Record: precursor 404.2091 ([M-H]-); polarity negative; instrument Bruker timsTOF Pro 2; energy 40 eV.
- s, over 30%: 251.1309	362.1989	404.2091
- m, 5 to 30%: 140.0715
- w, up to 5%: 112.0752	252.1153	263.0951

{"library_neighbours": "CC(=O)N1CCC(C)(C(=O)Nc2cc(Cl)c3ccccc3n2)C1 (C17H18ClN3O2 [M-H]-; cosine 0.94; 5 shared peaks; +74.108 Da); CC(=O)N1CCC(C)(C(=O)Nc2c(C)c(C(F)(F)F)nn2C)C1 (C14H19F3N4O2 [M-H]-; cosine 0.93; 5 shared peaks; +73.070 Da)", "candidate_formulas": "C23H27N5O2 (-0.2 ppm), C17H32ClF4N3O (-1.5 ppm), C13H30F3N7O2S (+7.4 ppm), C18H33ClFN5S (+8.5 ppm), C14H30F3N5O5 (-8.7 ppm); 68 CHNOPSFCl formulas within 10 ppm", "formula": "C23H27N5O2", "fragments": "362.1989 C21H24N5O-; 251.1309 C15H15N4-; 140.0715 C7H10NO2-", "smiles": "CC(=O)N1CCC(C)(C(=O)Nc2ncnc3c2c(C)c(C)n3-c2cccc(C)c2)C1"}
